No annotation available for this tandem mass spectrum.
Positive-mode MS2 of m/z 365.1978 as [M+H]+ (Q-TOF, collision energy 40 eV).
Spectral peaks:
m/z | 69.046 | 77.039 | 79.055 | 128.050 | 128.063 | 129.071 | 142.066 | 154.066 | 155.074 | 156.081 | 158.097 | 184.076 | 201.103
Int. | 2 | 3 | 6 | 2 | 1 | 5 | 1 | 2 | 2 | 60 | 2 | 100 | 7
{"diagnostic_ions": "77.039 = phenyl", "formula": "C21H24N4O2", "smiles": "CCc1cnc2ccccc2c1C(=O)NC1CC(Cn2cccn2)CC1O", "name": "rac-3-ethyl-N-[(1R,2R)-2-hydroxy-4-[(1H-pyrazol-1-yl)methyl]cyclopentyl]quinoline-4-carboxamide"}
